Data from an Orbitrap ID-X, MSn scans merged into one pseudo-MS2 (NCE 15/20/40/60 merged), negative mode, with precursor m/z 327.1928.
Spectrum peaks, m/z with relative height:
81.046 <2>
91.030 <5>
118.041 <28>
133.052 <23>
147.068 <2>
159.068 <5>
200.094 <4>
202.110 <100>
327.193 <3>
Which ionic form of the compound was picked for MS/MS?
[M-H]-
Which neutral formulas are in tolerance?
C12H24F4N6 (+0.7 ppm), C9H28N8O3S (-1.3 ppm), C19H33ClS (+2.8 ppm), C17H24N6O (-3.3 ppm), C10H29N6O4P (+3.9 ppm); 14 CHNOPSFCl formulas within 5 ppm
Elemental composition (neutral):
C17H24N6O
Assign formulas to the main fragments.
202.110 C10H12N5-, 200.094 C10H10N5-, 159.068 C8H7N4-, 133.052 C6H5N4-, 118.041 C6H4N3-, 91.030 C5H3N2-
If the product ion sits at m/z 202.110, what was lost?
C7H11NO
Sum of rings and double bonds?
9
Proposed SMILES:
CC1CCCC1NC(=O)N1CCC(Nc2ccc3nccn3n2)C1
